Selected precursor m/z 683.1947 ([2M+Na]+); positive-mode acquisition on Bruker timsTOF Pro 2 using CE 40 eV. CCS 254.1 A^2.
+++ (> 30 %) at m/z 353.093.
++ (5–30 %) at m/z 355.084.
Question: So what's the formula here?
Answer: C17H18N2O3S
Question: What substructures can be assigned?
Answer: methoxy, aniline nitrogen, nitrile, sulfonamide, benzene ring
Question: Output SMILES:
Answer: COc1ccccc1S(=O)(=O)N(CCC#N)c1cccc(C)c1
